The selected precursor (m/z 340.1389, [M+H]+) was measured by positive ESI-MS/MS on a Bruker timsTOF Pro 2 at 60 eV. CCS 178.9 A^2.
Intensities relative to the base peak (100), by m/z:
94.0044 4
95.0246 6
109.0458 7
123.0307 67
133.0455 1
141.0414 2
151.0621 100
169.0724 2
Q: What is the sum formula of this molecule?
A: C15H16F3N5O
Q: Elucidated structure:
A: c1ccc(CC(NC(=O)c2nc3n(n2)CCCN3)C(F)(F)F)cc1
